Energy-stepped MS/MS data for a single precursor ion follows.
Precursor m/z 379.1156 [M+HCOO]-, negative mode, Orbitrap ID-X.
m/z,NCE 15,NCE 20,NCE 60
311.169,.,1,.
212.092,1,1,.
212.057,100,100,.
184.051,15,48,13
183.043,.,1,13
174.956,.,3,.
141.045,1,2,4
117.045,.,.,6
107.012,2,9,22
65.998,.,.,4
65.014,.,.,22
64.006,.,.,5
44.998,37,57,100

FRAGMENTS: 212.057 C10H6N5O-
FORMULA: C17H14N6O2
SMILES: O=c1c2nnn(-c3ccccc3)c2ncn1Cc1cnoc1C1CC1
